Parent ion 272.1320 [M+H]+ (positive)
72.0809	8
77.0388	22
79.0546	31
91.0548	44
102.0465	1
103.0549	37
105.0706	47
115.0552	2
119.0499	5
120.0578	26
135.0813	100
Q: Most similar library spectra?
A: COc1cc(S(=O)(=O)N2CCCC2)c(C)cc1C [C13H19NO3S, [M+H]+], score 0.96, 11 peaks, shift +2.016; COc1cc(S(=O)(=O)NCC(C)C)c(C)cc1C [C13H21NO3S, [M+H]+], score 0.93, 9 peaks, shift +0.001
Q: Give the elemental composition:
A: C13H21NO3S
Q: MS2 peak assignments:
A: 135.0813 C9H11O+; 120.0578 C8H8O+; 119.0499 C8H7O+; 105.0706 C8H9+; 103.0549 C8H7+; 91.0548 C7H7+; 77.0388 C6H5+; 72.0809 C4H10N+
Q: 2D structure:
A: CCN(CC)S(=O)(=O)c1cc(OC)c(C)cc1C
Q: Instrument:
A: Bruker timsTOF Pro 2
Q: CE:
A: 40 eV
Q: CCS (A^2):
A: 157.0
